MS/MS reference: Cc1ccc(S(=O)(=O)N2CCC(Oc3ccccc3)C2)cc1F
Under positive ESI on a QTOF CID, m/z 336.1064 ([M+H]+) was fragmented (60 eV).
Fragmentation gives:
big peaks (> 30 %): 83.030 109.045
small peaks (≤ 5 %): 68.050 89.039
Collision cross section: 174.5
